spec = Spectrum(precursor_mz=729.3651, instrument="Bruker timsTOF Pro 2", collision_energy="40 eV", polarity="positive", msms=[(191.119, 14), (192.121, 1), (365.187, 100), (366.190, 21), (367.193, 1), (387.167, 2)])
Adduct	[2M+H]+
Formula	C22H24N2O3
Precursor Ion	C44H49N4O6+
Groups	amide; lactam; benzene ring
Smiles	O=C(CC1CCOc2ccccc21)Nc1cccc(N2CCCCC2=O)c1
